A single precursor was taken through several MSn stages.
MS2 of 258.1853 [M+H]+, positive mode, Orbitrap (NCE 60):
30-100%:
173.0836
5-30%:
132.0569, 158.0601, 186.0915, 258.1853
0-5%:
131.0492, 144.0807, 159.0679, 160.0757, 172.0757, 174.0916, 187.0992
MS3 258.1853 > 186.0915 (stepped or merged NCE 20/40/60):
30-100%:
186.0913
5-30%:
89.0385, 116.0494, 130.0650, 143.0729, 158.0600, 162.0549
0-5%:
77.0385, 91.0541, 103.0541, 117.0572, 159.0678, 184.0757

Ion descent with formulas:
C17H24NO+ -(C5H12)-> C12H12NO+
{"formula": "C17H23NO", "class": "Organoheterocyclic compounds / Quinolines and derivatives", "smiles": "CCCCCCCc1cc(=O)c2ccccc2n1C", "name": "Schinifoline"}
